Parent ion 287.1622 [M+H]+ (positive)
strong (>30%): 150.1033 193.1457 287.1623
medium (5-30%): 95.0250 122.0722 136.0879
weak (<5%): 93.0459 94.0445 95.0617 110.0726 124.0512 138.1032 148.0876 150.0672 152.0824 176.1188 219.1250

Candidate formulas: C14H18N6O (+2.5 ppm), C19H20F2 (+5.6 ppm), C18H22O3 (-6.9 ppm), C13H22N2O5 (+7.2 ppm); 19 CHNOPSFCl formulas within 10 ppm
Based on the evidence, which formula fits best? C14H18N6O
Assign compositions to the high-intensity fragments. 193.1457 C10H17N4+, 152.0824 C7H10N3O+, 150.1033 C8H12N3+, 136.0879 C7H10N3+, 124.0512 C5H6N3O+, 122.0722 C6H8N3+, 95.0250 C4H3N2O+
Elucidated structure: Cc1ccc(N2CCCN(C(=O)c3cnc[nH]3)CC2)nn1
MS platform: Bruker timsTOF Pro 2
Energy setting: 20/40/60 eV combined
CCS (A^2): 162.2
